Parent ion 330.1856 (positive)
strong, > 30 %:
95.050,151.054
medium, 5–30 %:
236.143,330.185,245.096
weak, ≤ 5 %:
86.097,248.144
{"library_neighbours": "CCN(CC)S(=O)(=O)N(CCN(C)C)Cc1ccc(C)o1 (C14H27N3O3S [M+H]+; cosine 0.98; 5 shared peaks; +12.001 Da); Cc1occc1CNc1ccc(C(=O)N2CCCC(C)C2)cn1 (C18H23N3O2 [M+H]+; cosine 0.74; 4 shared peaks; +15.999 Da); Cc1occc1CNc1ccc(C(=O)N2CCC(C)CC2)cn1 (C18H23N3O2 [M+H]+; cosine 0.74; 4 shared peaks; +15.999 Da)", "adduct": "[M+H]+", "candidate_formulas": "C15H25ClFN5 (+0.2 ppm), C13H21F2N7O (+2.3 ppm), C15H27N3O3S (+3.1 ppm), C18H23F4N (+5.0 ppm), C15H30ClF2NS (+8.4 ppm); 31 CHNOPSFCl formulas within 10 ppm", "formula": "C15H27N3O3S", "precursor_ion": "C15H28N3O3S+", "smiles": "C1CCN(S(=O)(=O)N(CCN(C)C)Cc2ccc(C)o2)CC1", "instrument": "Bruker timsTOF Pro 2", "collision_energy": "20 eV", "ccs": "173.8"}
